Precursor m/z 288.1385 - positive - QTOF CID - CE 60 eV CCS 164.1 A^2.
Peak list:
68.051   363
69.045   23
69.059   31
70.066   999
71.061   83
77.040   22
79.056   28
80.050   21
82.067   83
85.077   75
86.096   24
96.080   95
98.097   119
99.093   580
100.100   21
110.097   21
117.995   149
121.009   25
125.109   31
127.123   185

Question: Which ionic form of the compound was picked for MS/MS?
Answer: [M+H]+
Question: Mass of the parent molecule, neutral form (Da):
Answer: 287.1304
Question: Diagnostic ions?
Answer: 70.066 = pyrrolinium (proline/pyrrolidine immonium)
Question: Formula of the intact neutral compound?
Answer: C12H21N3O3S
Question: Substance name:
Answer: 3,5-dimethyl-N-propyl-N-(pyrrolidin-3-yl)-1,2-oxazole-4-sulfonamide
Question: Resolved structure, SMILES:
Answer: CCCN(C1CCNC1)S(=O)(=O)c1c(C)noc1C
